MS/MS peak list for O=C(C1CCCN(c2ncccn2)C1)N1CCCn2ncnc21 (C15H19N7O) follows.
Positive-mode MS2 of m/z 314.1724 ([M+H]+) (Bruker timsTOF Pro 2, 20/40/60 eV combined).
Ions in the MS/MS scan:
79.029 76 C4H3N2+
96.056 40 C4H6N3+
97.040 157
97.051 59 C3H5N4+
106.040 29 C5H4N3+
108.056 265 C5H6N3+
120.056 33 C6H6N3+
122.072 74 C6H8N3+
125.083 299 C5H9N4+
134.072 458 C7H8N3+
137.082 23 C6H9N4+
162.103 828 C9H12N3+
172.087 94 C10H10N3+
190.098 999 C10H12N3O+
314.173 680 C15H20N7O+
